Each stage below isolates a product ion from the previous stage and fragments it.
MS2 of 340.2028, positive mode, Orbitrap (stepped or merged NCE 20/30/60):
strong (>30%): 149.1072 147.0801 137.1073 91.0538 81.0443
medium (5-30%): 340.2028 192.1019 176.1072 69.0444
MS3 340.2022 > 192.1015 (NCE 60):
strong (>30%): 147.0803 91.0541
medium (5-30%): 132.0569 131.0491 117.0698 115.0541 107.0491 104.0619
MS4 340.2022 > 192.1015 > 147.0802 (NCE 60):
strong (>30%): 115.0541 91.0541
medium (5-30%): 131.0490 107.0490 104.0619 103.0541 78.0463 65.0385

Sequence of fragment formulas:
C20H26N3O2+ -(C9H12N2)-> C11H14NO2+ -(CH3NO)-> C10H11O+
Question: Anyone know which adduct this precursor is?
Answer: [M+H]+
Question: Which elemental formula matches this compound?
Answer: C20H25N3O2
Question: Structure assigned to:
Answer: N-{[1-(cyclobutylmethyl)-1H-pyrazol-4-yl]methyl}-7-methoxy-2,3-dihydro-1H-indene-1-carboxamide
Question: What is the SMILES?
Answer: c1nn(CC2CCC2)cc1CNC(=O)C1CCc2cccc(OC)c21
